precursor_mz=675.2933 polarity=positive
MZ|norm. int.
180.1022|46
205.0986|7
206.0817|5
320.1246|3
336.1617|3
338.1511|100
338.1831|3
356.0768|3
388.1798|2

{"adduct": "[2M+H]+", "neutral_mass": "337.1426", "formula": "C19H19N3O3", "smiles": "N#Cc1cccc(CNC(=O)N2CCOC(c3cccc(O)c3)C2)c1", "instrument": "Bruker timsTOF Pro 2", "collision_energy": "40 eV", "ccs": "241.8"}
